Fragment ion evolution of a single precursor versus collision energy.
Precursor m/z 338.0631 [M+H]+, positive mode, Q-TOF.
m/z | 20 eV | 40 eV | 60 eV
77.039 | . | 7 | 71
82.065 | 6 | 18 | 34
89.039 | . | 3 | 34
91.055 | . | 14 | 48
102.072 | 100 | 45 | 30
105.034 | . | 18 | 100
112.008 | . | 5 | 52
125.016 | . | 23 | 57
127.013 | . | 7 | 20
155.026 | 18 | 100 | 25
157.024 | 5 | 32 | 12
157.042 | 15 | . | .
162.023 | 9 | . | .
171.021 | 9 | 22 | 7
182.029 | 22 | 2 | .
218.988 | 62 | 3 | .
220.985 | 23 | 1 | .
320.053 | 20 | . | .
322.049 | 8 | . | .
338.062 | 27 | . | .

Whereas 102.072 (C5H9FN+) is the most intense fragment under gentle conditions, 105.034 (C7H5O+) prevails under harsh ones.
Fragments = 320.053 C13H16ClFNO3S+, 182.029 C5H9FNO3S+, 157.042 C8H10ClO+, 125.016 C7H6Cl+, 105.034 C7H5O+, 102.072 C5H9FN+, 91.055 C7H7+, 89.039 C7H5+
Formula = C13H17ClFNO4S
Smiles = COc1cc(C)c(S(=O)(=O)N2CC(F)CC2CO)cc1Cl
Name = [(2S,4S)-1-(5-chloro-4-methoxy-2-methylbenzenesulfonyl)-4-fluoropyrrolidin-2-yl]methanol
